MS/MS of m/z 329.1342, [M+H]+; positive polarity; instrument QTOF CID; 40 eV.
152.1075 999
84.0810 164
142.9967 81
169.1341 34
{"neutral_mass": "328.1257", "formula": "C15H21FN2O3S", "smiles": "CC(CC(=O)N1CCCC1CN)S(=O)(=O)c1ccc(F)cc1"}
